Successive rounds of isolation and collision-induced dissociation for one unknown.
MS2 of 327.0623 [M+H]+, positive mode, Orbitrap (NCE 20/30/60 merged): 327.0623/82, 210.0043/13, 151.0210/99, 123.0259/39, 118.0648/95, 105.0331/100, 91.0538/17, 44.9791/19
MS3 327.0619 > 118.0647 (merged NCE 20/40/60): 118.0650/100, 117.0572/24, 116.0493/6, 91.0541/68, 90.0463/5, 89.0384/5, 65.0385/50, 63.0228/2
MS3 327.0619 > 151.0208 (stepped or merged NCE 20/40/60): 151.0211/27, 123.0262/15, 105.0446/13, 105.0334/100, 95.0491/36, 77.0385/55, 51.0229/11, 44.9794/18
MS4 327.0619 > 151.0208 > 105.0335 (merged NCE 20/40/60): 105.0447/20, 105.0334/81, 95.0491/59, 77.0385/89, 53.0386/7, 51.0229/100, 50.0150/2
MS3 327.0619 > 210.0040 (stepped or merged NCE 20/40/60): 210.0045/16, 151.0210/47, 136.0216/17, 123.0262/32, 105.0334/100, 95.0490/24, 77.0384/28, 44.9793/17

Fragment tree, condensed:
C17H15N2OS2+ -(C9H8N2S)-> C8H7OS+ -(CH2S)-> C7H5O+
- Give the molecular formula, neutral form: C17H14N2OS2
- Compound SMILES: Cc1ccccc1-c1nsc(SCC(=O)c2ccccc2)n1
